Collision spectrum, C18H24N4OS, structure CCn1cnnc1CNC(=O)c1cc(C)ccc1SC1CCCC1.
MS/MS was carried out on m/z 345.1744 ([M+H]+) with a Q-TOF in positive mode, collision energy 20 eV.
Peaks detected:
large: 201.074 [C13H13S+] 219.084 [C13H15OS+] 345.175 [C18H25N4OS+]
medium: 203.072 277.112 [C13H17N4OS+]
small: 127.098 [C5H11N4+] 175.058 [C11H11S+] 259.102 [C13H15N4S+]
